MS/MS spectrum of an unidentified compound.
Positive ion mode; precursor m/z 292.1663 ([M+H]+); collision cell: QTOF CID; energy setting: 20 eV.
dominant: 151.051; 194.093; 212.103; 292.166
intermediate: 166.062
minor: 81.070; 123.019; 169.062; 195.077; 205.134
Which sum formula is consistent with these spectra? C15H21N3O3
What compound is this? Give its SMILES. O=C(c1cnn2c1OCCC2)N1CCOCC12CCCC2
